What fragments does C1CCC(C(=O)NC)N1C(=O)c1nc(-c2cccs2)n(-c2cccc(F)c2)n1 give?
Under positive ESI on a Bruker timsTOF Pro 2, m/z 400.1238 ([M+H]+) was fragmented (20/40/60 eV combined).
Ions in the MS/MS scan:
below 5%:
108.025; 163.031; 135.002 [C6H3N2S+]
5-30%:
135.036; 290.040; 369.082 [C18H14FN4O2S+]; 95.029 [C6H4F+]; 107.030; 400.125 [C19H19FN5O2S+]
above 30% of base peak:
272.031 [C13H7FN3OS+]; 341.089 [C17H14FN4OS+]
Ion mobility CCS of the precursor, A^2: 193.3
